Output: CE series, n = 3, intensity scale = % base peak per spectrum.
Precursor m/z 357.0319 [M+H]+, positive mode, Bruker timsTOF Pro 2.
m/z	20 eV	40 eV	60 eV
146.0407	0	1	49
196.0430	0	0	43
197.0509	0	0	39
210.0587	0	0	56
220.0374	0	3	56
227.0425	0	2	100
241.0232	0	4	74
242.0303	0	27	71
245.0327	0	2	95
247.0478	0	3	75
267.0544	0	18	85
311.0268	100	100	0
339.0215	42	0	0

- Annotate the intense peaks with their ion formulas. 339.0215 C15H7F4N2OS+, 311.0268 C14H7F4N2S+, 267.0544 C13H7F4N2+, 247.0478 C13H6F3N2+, 241.0232 C13H6FN2S+, 220.0374 C12H5F3N+, 197.0509 C12H6FN2+, 196.0430 C12H5FN2+
- what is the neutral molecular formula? C15H8F4N2O2S
- Can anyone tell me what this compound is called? 2-{[3-cyano-6-(4-fluorophenyl)-4-(trifluoromethyl)pyridin-2-yl]sulfanyl}acetic acid
- SMILES: c1(-c2ccc(F)cc2)cc(C(F)(F)F)c(C#N)c(SCC(=O)O)n1
